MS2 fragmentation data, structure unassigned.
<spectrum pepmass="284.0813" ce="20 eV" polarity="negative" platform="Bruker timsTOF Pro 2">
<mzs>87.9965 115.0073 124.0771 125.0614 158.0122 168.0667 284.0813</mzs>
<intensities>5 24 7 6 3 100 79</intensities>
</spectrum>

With [M-H]- as the ion type, we get M = 284.0813 + 1.0073 = 285.0886.
Formula: C12H16ClN3O3, +2.0 ppm, RDBE 6 (one of 30 candidates at 10 ppm).
With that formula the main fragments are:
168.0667 C8H10NO3-, loss of C4H5ClN2
125.0614 C7H9O2-, loss of C5H6ClN3O
124.0771 C7H10NO-, loss of C5H5ClN2O2
115.0073 C4H4ClN2-, loss of C8H11NO3
Substructures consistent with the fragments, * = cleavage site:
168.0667 *C(=O)NC1CCC(C(=O)O)CC1
125.0614 *C1CCC(C(=O)O)CC1
115.0073 *c1c(Cl)cnn1C
Solution: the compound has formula C12H16ClN3O3 and SMILES Cn1ncc(Cl)c1C(=O)NC1CCC(C(=O)O)CC1.
